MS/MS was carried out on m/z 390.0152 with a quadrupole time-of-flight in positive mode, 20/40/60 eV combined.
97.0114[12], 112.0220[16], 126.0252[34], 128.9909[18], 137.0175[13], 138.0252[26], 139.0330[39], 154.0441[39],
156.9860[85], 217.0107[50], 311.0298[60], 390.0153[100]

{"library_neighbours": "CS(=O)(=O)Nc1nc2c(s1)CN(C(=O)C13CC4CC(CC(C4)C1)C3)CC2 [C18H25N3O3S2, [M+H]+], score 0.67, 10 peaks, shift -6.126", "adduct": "[M+H]+", "neutral_mass": "389.0071", "candidate_formulas": "C14H13ClFN3O3S2 (+2.1 ppm), C12H10ClFN5O5P (-3.3 ppm), C16H9Cl2F4N3 (-7.8 ppm); 198 CHNOPSFCl formulas within 10 ppm", "formula": "C14H13ClFN3O3S2", "fragments": "128.9909 C6H3ClF+; 112.0220 C5H6NS+", "rdbe": "9", "smiles": "CS(=O)(=O)Nc1nc2c(s1)CN(C(=O)c1ccc(F)c(Cl)c1)CC2"}
